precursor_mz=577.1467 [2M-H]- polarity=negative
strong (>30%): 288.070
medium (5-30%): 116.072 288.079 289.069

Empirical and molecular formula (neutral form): C12H16FNO4S
Interpreted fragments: 116.072 C5H10NO2-
What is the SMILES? CCCN(CC(=O)O)S(=O)(=O)Cc1cccc(F)c1
Which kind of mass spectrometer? Bruker timsTOF Pro 2
Energy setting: stepped 20/40/60 eV
CCS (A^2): 228.9
